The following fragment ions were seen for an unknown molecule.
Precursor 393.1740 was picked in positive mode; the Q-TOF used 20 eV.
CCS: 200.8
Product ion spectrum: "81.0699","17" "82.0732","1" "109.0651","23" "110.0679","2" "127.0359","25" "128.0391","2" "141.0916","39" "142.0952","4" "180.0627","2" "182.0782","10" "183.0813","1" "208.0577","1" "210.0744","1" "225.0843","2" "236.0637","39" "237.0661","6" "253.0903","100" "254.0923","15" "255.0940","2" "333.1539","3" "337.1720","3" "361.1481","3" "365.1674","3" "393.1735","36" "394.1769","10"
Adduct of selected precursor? [M+H]+
Anyone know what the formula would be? C19H22F2N4O3
Annotation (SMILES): c1(Cn2nnc(C(=O)NC3CCC(C(=O)OC)CC3)c2C)ccc(F)cc1F
